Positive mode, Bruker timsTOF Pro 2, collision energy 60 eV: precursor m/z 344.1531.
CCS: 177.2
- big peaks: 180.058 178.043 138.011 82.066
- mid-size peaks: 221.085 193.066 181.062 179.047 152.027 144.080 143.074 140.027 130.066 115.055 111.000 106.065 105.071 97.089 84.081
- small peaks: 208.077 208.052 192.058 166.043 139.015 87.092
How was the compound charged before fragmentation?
[M+H]+
Neutral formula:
C19H22ClN3O
Notes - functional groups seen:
lactam, tertiary amine, benzene ring, pyridine, aryl chloride
Structure, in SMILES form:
CN(CCc1ccccn1)C1CCCN(c2ccccc2Cl)C1=O
